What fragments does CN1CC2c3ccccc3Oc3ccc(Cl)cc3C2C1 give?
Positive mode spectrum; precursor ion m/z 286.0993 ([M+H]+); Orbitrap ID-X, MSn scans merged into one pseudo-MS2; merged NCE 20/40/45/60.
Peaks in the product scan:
{"peak_list": [[44.0494,38],[165.0698,65],[166.0776,35],[194.0724,32],[201.0463,20],[215.0256,31],[229.0412,30],[286.0991,100]]}
